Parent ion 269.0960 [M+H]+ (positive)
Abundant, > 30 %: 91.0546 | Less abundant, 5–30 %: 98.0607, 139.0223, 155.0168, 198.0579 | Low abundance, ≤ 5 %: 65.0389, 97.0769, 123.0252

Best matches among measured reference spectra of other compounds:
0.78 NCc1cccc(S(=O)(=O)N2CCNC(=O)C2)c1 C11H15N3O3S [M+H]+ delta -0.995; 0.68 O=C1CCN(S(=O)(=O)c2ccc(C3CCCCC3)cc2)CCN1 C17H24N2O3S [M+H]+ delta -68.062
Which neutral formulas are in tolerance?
C12H16N2O3S (+2.1 ppm), C13H9FN6 (+5.4 ppm), C9H15ClF2N4O (-5.7 ppm), C12H19ClF2S (+8.6 ppm); 28 CHNOPSFCl formulas within 10 ppm
What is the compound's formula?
C12H16N2O3S
Precursor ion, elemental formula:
C12H17N2O3S+
What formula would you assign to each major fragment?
139.0223 C7H7OS+; 98.0607 C5H8NO+; 91.0546 C7H7+
What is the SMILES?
Cc1ccc(S(=O)(=O)N2CCNC(=O)CC2)cc1
Instrument:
Bruker timsTOF Pro 2
CE:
40 eV
Collision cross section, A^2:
160.1
